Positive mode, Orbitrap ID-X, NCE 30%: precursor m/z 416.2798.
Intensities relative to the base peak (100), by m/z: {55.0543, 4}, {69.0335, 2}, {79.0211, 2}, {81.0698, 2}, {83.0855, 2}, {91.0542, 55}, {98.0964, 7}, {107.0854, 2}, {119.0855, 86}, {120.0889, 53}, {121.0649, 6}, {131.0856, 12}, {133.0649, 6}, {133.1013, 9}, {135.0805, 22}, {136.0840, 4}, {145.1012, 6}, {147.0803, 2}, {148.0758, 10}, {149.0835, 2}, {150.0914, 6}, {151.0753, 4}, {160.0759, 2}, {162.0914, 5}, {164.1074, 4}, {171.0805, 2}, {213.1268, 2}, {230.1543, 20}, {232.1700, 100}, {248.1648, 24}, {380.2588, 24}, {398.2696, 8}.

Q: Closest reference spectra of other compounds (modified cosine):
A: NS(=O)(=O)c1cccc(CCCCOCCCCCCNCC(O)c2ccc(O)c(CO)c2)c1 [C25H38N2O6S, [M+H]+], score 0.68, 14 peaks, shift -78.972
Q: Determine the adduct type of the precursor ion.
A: [M+H]+
Q: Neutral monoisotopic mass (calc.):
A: 415.2723
Q: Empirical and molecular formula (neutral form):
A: C25H37NO4
Q: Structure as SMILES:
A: C(CCCOCCCCc1ccccc1)CCNCC(O)c1ccc(O)c(CO)c1
Q: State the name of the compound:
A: salmeterol
